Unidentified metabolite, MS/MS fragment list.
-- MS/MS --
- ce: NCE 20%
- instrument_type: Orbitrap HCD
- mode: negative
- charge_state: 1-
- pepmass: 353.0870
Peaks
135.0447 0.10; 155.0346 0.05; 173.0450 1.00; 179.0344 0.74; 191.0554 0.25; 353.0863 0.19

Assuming [M-H]-, subtracting the adduct gives 353.0870 + 1.0073 = 354.0943 Da for the neutral.
Mass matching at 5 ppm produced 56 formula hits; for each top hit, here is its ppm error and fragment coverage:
C10H19N4O8P +0.6 ppm, 100%
C14H20F2O6S -1.7 ppm, 100%
C10H11FN10O4 -1.7 ppm, 100%
C16H18O9 -2.3 ppm, 100%
Rather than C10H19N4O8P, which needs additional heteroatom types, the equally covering C16H18O9 is selected (-2.3 ppm, RDBE 8).
Fragments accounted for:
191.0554 C7H11O6-, loss of a caffeoyl unit (C9H6O3); quinate
179.0344 C9H7O4-, loss of C7H10O5; caffeate
173.0450 C7H9O5-, loss of C9H8O4
155.0346 C7H7O4-, loss of C9H10O5
135.0447 C8H7O2-, loss of C8H10O7
Bond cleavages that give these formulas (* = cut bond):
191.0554 *OC1C(O)CC(O)(C(=O)O)CC1O
179.0344 *OC(=O)C=Cc1ccc(O)c(O)c1
173.0450 *C1C(O)CC(O)(C(=O)O)CC1O
135.0447 *C=Cc1ccc(O)c(O)c1
Biosynthetic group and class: Shikimates and Phenylpropanoids / Phenylpropanoids (C6-C3)
It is Cryptochlorogenic acid, C16H18O9; SMILES string O=C(C=Cc1ccc(O)c(O)c1)OC1C(O)CC(O)(C(=O)O)CC1O.
Stereo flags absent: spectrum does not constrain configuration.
